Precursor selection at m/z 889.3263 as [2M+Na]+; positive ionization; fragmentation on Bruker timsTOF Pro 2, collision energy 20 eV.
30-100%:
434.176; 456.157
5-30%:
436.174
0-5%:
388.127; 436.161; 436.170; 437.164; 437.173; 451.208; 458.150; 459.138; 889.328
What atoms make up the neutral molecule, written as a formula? C21H27N3O5S.
